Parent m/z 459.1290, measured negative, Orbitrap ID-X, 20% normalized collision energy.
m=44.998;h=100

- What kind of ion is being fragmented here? [M+HCOO]-
- Predicted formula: C22H22O8
- Top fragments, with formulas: 44.998 CHO2-
- Which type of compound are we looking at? Podophyllotoxins
- Biosynthetic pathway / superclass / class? Shikimates and Phenylpropanoids > Lignans > Arylnaphthalene and aryltetralin lignans
- SMILES: COc1cc(C2c3cc4c(cc3C(O)C3COC(=O)C23)OCO4)cc(OC)c1OC
- Proposed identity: podophyllotoxin
- Which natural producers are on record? Sinopodophyllum hexandrum, Podophyllum peltatum and others
